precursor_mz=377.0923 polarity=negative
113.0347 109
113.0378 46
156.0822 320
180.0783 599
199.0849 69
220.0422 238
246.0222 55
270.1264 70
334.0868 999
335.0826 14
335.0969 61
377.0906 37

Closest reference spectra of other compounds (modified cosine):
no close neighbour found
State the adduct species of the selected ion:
[M-H]-
Determine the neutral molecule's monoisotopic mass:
378.0998
Candidate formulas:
C16H18N4O5S (-0.6 ppm), C16H24ClFN2OS2 (-1.8 ppm), C9H21ClF2N8S2 (+2.3 ppm), C12H14N10O3S (+6.5 ppm), C13H19ClF4N2O4 (+7.0 ppm); 154 CHNOPSFCl formulas within 10 ppm
State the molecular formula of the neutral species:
C16H18N4O5S
MS2 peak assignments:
335.0969 C15H17N3O4S-, 334.0868 C15H16N3O4S-, 220.0422 C11H10NO2S-, 180.0783 C8H10N3O2-, 113.0347 C4H5N2O2-
Losses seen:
CHNO (isocyanic acid) to 334.0868
Please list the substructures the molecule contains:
amide, imide, urea, benzene ring
Exam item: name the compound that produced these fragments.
N-[3-(carbamoylamino)-3-oxopropyl]-1-(4-methylbenzenesulfonyl)-1H-pyrrole-3-carboxamide
2D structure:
Cc1ccc(S(=O)(=O)n2ccc(C(=O)NCCC(=O)NC(N)=O)c2)cc1
Instrument:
Bruker timsTOF Pro 2
Which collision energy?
20/40/60 eV combined
CCS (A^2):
185.8
